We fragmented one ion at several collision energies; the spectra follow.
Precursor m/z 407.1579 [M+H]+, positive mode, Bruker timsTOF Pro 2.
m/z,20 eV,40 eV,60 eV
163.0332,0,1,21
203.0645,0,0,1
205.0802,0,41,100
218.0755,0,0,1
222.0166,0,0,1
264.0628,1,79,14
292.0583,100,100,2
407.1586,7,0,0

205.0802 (C11H13N2S+) becomes the base peak at high energy, while 292.0583 (C13H14N3OS2+) holds that role at low energy.
Formula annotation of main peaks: 292.0583 C13H14N3OS2+; 264.0628 C12H14N3S2+; 205.0802 C11H13N2S+. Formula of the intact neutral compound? C19H26N4O2S2. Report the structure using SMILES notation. n1c(SCC(=O)N2CC(C)OC(C)C2)nc(N)c2c3c(sc12)CC(C)CC3.
